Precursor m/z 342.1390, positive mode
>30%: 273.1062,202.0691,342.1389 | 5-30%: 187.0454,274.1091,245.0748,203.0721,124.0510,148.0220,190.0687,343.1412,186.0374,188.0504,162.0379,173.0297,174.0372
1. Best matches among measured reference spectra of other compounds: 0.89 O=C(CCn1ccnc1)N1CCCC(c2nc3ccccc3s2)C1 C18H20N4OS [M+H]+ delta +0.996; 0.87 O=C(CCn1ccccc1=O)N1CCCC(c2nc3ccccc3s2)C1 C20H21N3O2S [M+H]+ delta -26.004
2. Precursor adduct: [M+H]+
3. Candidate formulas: C17H19N5OS (+2.0 ppm), C12H14F3N9 (-2.1 ppm), C22H16FN3 (-3.2 ppm), C11H24ClN5O3S (+8.5 ppm); 54 CHNOPSFCl formulas within 10 ppm
4. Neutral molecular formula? C17H19N5OS
5. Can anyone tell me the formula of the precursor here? C17H20N5OS+
6. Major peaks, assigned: 273.1062 C15H17N2OS+; 202.0691 C12H12NS+; 187.0454 C11H9NS+
7. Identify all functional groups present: amide, benzene ring, piperidine, thiazole
8. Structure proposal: O=C(CCn1cncn1)N1CCCC(c2nc3ccccc3s2)C1
9. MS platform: Bruker timsTOF Pro 2
10. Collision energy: 20/40/60 eV combined
11. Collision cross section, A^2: 168.2
